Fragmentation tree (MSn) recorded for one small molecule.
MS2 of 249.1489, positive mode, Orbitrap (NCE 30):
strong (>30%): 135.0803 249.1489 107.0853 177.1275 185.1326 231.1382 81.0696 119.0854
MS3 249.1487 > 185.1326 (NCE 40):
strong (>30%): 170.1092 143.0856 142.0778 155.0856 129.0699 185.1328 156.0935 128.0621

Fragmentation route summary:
C15H21O3+ -(CH4O3)-> C14H17+
Which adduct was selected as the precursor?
[M+H]+
Which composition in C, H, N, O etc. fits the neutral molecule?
C15H20O3
Assigned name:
Rupestonic acid
Molecular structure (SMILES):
C1(C(=C)C(=O)O)CCC(C)C2CC(=O)C(C)=C2C1
